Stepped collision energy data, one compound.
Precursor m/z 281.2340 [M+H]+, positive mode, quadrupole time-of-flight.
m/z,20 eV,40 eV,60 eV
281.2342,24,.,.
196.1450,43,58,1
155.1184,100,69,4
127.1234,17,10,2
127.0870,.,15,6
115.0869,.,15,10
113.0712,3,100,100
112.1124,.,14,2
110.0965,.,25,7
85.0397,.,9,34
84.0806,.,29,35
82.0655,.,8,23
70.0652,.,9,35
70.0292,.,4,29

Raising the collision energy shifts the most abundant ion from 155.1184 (C8H15N2O+) to 113.0712 (C5H9N2O+).
1. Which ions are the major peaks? 196.1450 C10H18N3O+; 155.1184 C8H15N2O+; 127.1234 C7H15N2+; 127.0870 C6H11N2O+; 115.0869 C5H11N2O+; 113.0712 C5H9N2O+; 112.1124 C7H14N+; 110.0965 C7H12N+
2. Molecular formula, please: C15H28N4O
3. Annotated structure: CCN(CCNC(=O)N1CCN(C2CC2)CC1)C1CC1
